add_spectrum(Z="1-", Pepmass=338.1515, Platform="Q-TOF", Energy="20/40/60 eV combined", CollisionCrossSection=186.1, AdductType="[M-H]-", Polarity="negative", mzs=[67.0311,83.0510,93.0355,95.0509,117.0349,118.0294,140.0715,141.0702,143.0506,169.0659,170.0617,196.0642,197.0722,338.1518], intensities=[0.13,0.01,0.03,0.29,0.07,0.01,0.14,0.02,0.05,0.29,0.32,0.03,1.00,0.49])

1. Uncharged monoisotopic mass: 339.1583
2. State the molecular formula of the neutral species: C19H21N3O3
3. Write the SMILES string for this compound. O=C(NCC1CCCC1O)c1oc2ccccc2c1Cn1cccn1
